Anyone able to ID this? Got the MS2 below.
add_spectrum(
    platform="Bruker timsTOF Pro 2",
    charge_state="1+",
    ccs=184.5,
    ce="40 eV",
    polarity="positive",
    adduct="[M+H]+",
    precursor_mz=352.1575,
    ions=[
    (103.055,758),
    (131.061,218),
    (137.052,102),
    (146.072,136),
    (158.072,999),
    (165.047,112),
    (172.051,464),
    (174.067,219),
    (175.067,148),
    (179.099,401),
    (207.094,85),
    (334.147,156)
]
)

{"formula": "C19H18FN5O", "groups": "amide, aniline nitrogen, benzene ring, pyrrolidine, aryl fluoride", "smiles": "O=C(Nc1c(F)cccc1N1CCCC1)c1ncn(-c2ccccc2)n1"}
